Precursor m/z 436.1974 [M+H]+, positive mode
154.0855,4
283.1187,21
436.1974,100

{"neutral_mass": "435.1907", "formula": "C23H25N5O4", "rdbe": "14", "name": "3-(3,5-DIMETHOXYPHENYL)-1-{3-[6-(MORPHOLIN-4-YL)PYRIDAZIN-3-YL]PHENYL}UREA", "smiles": "c1cc(N2CCOCC2)nnc1-c1cccc(NC(=O)Nc2cc(OC)cc(OC)c2)c1", "instrument": "Orbitrap ID-X", "collision_energy": "NCE 20%"}
